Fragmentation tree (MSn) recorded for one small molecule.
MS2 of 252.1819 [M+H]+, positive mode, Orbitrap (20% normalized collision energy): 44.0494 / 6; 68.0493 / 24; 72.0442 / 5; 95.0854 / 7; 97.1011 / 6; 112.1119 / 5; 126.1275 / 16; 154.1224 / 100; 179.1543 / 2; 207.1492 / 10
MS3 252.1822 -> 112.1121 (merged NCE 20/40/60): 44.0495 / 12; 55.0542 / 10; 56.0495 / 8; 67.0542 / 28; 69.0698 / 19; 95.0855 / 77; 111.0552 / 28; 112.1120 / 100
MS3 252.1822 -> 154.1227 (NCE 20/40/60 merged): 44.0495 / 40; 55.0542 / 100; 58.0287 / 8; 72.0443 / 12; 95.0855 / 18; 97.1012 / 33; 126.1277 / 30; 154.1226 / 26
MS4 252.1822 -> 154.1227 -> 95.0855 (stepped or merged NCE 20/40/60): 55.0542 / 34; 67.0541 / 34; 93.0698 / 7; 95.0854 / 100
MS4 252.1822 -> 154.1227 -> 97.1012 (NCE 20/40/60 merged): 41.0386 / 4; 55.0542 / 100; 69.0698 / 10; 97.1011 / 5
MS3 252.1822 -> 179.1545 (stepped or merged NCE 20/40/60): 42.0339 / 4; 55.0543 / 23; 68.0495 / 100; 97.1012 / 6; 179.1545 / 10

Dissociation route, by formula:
C12H22N5O+ -(C5H8N4O)-> C7H14N+
C12H22N5O+ -(C3H6N4)-> C9H16NO+ -(C2H5NO)-> C7H11+
C12H22N5O+ -(C3H6N4)-> C9H16NO+ -(C2H3NO)-> C7H13+
{"formula": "C12H21N5O", "smiles": "NCc1cn(CC(=O)NCC2CCCCC2)nn1"}
